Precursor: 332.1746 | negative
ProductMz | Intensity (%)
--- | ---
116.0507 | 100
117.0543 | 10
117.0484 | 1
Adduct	[M-H]-
Neutral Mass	333.1841
Formula	C21H23N3O
Fragments	116.0507 C8H6N-
Rdbe	12
Groups	amide; tertiary amine; benzene ring; indole
Smiles	C(CCN1CCc2ccccc2C1)NC(=O)c1cc2ccccc2[nH]1
Instrument	Bruker timsTOF Pro 2
Collision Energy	60 eV
Ccs	187.8
